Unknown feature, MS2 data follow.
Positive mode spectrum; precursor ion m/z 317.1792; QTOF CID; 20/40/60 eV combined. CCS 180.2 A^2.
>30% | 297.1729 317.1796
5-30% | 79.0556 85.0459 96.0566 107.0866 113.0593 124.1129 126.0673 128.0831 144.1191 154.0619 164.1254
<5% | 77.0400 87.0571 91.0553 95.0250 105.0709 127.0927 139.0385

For [M+H]+ the neutral molecule weighs 317.1792 - 1.0073 = 316.1719.
10 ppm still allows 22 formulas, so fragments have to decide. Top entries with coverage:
C15H26FN2O2P +1.0 ppm, 84%
C14H22F2N4O2 +2.7 ppm, 100%
C17H21FN4O +6.3 ppm, 86%
m/z 154.0619: C6H8N3O2+ (C14H22F2N4O2); unassigned (C17H21FN4O).
Fragments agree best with C14H22F2N4O2, which has 5 rings plus double bonds and a +2.7 ppm error.
Interpreting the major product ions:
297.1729 C14H22FN4O2+, loss of hydrogen fluoride (FH)
164.1254 C8H16F2N+, loss of C6H7N3O2
154.0619 C6H8N3O2+, loss of C8H15F2N
144.1191 C8H15FN+, loss of C6H8FN3O2
128.0831 C5H10N3O+, loss of C9H13F2NO
124.1129 C8H14N+, loss of C6H9F2N3O2
85.0459 C5H6F+, loss of C9H17FN4O2
The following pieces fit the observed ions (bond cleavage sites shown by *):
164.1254 *NCCC1CCC(F)(F)CC1
154.0619 *C(=O)Nc1cn(C)nc1OC
128.0831 *Nc1cn(C)nc1OC
Record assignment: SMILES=COc1nn(C)cc1NC(=O)NCCC1CCC(F)(F)CC1; formula=C14H22F2N4O2
